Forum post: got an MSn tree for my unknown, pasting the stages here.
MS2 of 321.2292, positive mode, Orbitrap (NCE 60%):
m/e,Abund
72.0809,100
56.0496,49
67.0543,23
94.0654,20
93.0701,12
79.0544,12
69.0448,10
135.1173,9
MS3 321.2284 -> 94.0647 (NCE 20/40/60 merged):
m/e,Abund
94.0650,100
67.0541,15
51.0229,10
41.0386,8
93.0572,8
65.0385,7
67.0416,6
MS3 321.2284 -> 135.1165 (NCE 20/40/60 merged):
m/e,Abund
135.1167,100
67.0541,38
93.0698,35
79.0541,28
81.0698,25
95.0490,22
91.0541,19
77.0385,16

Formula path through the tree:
C17H29N4O2+ -(C11H21N3O2)-> C6H8N+
C17H29N4O2+ -(C7H14N4O2)-> C10H15+
1. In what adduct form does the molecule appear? [M+H]+
2. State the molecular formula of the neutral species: C17H28N4O2
3. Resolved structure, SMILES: CC(O)c1cn(C2CN(C(=O)CCCC3CCCCC3)C2)nn1
